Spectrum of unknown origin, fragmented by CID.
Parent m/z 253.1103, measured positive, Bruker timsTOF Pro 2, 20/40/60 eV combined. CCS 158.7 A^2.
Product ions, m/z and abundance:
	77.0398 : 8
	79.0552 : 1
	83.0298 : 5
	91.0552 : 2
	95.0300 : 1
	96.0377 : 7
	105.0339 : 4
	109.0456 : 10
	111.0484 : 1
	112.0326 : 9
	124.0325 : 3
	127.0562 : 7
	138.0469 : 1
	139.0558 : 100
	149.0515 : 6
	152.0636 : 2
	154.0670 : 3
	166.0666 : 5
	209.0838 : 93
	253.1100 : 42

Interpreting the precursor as [M+H]+ gives M = 253.1103 - 1.0073, i.e. 252.1030 Da.
Candidates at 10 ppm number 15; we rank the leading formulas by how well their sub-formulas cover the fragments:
C11H13FN4O2 +3.1 ppm, 100%
C6H14ClFN8 +6.4 ppm, 90%
C14H12N4O +7.6 ppm, 88%
C8H14F2N4O3 -1.5 ppm, 53%
The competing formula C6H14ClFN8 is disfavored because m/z 109.0456, explained by C11H13FN4O2 as C7H6F+, is not a subformula ion of it.
Selected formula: C11H13FN4O2 (error +3.1 ppm, RDBE 7).
Here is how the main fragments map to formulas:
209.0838 C9H10FN4O+, loss of C2H4O
139.0558 C8H8FO+, loss of C3H6N4O
127.0562 C7H8FO+, loss of C4H6N4O
109.0456 C7H6F+, loss of C4H8N4O2; fluorobenzyl
105.0339 C7H5O+, loss of C4H9FN4O
96.0377 C6H5F+, loss of C5H9N4O2
83.0298 C5H4F+, loss of C6H10N4O2
Fragment-to-structure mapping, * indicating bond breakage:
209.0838 *n1nnnc1Cc1ccc(OC)c(F)c1
139.0558 *Cc1ccc(OC)c(F)c1
127.0562 *c1ccc(OC)c(F)c1
109.0456 *Cc1ccc(*)c(F)c1
The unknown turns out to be 2-{5-[(3-fluoro-4-methoxyphenyl)methyl]-1H-1,2,3,4-tetrazol-1-yl}ethan-1-ol; its formula is C11H13FN4O2 and its SMILES is c1(F)cc(Cc2nnnn2CCO)ccc1OC.
